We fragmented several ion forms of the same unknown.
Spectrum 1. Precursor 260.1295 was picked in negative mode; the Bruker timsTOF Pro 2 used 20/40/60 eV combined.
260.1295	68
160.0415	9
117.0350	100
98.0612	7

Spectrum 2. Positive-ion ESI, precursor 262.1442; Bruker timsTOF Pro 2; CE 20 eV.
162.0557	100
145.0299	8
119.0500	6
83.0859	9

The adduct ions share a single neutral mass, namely 261.1368 from 260.1295 as [M-H]-; 261.1369 from 262.1442 as [M+H]+.
{"formula": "C15H19NO3", "fragments": "from the [M+H]+ precursor, 162.0557 C9H8NO2+, 145.0299 C9H5O2+, 119.0500 C8H7O+, 83.0859 C6H11+", "smiles": "CCC(C)(CCO)NC(=O)c1coc2ccccc12"}
